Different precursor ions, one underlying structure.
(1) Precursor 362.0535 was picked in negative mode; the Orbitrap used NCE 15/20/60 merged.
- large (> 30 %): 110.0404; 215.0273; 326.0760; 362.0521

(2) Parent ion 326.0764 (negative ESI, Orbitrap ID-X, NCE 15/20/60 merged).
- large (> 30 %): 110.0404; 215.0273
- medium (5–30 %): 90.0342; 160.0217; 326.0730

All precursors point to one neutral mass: 327.0841 from 362.0535 as [M+Cl]-, 327.0837 from 326.0764 as [M-H]-.
formula	C17H14FN3OS
fragments	from the [M+Cl]- precursor, 326.0760 C17H13FN3OS-
smiles	O=C(NCc1cccnc1-c1cccs1)Nc1ccccc1F
